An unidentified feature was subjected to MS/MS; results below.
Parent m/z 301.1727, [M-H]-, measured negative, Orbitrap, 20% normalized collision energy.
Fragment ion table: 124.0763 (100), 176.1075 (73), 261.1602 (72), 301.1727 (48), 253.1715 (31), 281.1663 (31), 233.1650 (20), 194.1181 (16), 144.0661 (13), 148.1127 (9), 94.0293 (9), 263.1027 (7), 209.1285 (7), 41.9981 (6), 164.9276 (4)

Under [M-H]-, neutral M equals 301.1727 + 1.0073 = 302.1800 Da.
Searched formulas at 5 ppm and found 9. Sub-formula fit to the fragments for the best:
C18H23FN2O +1.8 ppm, 62%
C15H24F2N2O2 -2.0 ppm, 76%
C10H22N8O3 -5.0 ppm, 34%
C15H24F2N2O2 accounts for m/z 194.1181 as C11H16NO2-, something the runner-up C18H23FN2O cannot do.
The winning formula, C15H24F2N2O2, shows a -2.0 ppm deviation and RDBE 4.
Annotated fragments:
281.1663 C15H22FN2O2-, loss of hydrogen fluoride (FH)
261.1602 C15H21N2O2-, loss of F2H2
253.1715 C14H22FN2O-, loss of CHFO
233.1650 C14H21N2O-, loss of CH2F2O
194.1181 C11H16NO2-, loss of C4H7F2N
176.1075 C11H14NO-, loss of C4H9F2NO
124.0763 C7H10NO-, loss of C8H13F2NO
Rough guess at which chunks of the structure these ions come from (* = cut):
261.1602 *C1(*)C(C)C1C(=O)NC1CCCC(C(=O)NC(C)C)C1
Assigned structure CC(C)NC(=O)C1CCCC(NC(=O)C2C(C)C2(F)F)C1; molecular formula C15H24F2N2O2.
